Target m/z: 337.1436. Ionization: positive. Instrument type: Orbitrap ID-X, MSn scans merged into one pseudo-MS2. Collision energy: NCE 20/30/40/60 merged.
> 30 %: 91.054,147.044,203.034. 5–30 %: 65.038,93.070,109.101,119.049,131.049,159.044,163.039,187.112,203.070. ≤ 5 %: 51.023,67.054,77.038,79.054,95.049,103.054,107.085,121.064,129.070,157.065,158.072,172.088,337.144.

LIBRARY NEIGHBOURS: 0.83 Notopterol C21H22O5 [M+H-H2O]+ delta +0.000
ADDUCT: [M+H]+
FORMULA: C21H20O4
CLASS: Coumarins and derivatives
NP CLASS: Shikimates and Phenylpropanoids; Coumarins
SMILES: C=C(C)C=CCC(C)=CCOc1c2ccoc2cc2oc(=O)ccc12
NAME: Anhydronotoptol
